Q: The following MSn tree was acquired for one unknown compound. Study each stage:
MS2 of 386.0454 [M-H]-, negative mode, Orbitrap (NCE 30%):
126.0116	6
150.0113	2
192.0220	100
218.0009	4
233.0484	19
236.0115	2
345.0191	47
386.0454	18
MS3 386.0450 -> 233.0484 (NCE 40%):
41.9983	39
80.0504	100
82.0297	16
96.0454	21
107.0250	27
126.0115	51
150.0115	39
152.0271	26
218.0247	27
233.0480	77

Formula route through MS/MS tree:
C19H14Cl2N3O2- -(C7H4ClNO)-> C12H10ClN2O-
Formula	C19H15Cl2N3O2
Name	CCMI
Smiles	Cc1cc(C(=CNc2ccc(Cl)cc2)C(=O)Nc2ccc(Cl)cc2)on1
